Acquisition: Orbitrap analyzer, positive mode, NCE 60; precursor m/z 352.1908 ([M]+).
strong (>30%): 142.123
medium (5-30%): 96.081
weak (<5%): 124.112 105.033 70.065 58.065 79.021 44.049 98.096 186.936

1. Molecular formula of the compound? C22H26NO3+
2. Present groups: ester; alcohol; quaternary ammonium; benzene ring; piperidine
3. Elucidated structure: C12CC[N+](C)(CC1)CC2OC(=O)C(O)(c1ccccc1)c1ccccc1
4. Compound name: clidinium
